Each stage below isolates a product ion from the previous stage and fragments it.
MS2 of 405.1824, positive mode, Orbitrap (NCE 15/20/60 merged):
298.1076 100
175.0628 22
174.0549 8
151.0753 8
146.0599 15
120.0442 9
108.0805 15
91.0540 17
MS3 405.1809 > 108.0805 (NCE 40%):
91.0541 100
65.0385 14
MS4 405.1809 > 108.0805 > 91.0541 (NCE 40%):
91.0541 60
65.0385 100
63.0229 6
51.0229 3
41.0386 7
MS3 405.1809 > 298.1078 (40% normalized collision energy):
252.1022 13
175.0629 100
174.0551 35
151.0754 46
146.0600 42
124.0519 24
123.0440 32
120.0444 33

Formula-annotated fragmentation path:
C24H25N2O4+ -(C17H15NO4)-> C7H10N+ -(H3N)-> C7H7+
C24H25N2O4+ -(C7H9N)-> C17H16NO4+
Adduct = [M+H]+
Formula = C24H24N2O4
Smiles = COc1ccc(OC(C)C(=O)Nc2ccccc2C(=O)NCc2ccccc2)cc1
